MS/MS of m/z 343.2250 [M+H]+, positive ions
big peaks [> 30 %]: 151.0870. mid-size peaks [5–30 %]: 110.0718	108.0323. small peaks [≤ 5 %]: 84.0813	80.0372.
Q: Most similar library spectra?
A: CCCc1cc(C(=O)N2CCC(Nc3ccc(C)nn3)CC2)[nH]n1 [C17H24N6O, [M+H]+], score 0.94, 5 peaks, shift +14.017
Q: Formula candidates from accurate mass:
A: C18H26N6O (+2.7 ppm), C14H31FN2O6 (+3.2 ppm), C17H33F3OS (-7.9 ppm); 25 CHNOPSFCl formulas within 10 ppm
Q: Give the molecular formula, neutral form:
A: C18H26N6O
Q: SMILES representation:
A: Cc1ccc(NC2CCN(C(=O)c3cc(CC(C)C)n[nH]3)CC2)nn1
Q: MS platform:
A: Bruker timsTOF Pro 2
Q: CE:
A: 60 eV
Q: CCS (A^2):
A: 184.8
